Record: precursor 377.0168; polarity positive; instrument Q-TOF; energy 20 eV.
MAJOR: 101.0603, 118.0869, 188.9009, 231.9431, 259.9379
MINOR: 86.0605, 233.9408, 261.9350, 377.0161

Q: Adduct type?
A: [M+H]+
Q: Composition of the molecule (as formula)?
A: C13H17BrN2O4S
Q: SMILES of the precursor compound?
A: COC(=O)CCCNC(=O)C(C)NC(=O)c1ccc(Br)s1
